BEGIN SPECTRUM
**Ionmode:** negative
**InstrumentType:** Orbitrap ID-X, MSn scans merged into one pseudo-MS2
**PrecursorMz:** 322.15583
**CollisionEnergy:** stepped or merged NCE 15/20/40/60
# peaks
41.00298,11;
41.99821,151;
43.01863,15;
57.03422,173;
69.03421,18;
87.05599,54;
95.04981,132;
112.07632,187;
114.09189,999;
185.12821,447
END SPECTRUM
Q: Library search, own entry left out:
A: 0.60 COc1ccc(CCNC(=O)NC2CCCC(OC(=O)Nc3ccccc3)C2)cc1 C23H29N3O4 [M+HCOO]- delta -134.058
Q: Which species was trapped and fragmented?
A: [M-H]-
Q: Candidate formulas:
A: C11H25N5O4S (+1.2 ppm), C10H23FN7O2P (-1.2 ppm), C14H21F4N3O (+3.2 ppm), C16H22FN3O3 (-4.4 ppm); 14 CHNOPSFCl formulas within 5 ppm
Q: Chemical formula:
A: C16H22FN3O3
Q: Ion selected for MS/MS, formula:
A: C16H21FN3O3-
Q: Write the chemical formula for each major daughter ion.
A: 185.12821 C9H17N2O2-; 114.09189 C6H12NO-; 112.07632 C6H10NO-; 95.04981 C6H7O-; 87.05599 C3H7N2O-; 57.03422 C3H5O-; 41.99821 CNO-
Q: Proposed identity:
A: 3-(3-Ethylureido)cyclohexyl (4-fluorophenyl)carbamate
Q: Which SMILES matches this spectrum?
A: CCNC(=O)NC1CCCC(OC(=O)Nc2ccc(F)cc2)C1
